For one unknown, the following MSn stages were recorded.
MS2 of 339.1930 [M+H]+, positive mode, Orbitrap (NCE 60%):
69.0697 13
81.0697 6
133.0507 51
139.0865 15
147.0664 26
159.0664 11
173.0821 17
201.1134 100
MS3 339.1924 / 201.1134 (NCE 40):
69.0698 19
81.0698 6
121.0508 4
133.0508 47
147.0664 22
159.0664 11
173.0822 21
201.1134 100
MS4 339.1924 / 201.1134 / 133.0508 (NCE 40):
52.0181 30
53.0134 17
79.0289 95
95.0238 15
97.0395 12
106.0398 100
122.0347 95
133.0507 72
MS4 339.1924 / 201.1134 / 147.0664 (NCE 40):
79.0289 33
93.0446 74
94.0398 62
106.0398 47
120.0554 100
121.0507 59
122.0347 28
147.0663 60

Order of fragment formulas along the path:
C18H23N6O+, minus C7H10N2O gives C11H13N4+, minus C5H8 gives C6H5N4+
C18H23N6O+, minus C7H10N2O gives C11H13N4+, minus C4H6 gives C7H7N4+
Which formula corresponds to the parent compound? C18H22N6O
Structure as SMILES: Cc1nc(C)c(C)c(OCC2CCN(c3nccc(C#N)n3)CC2)n1
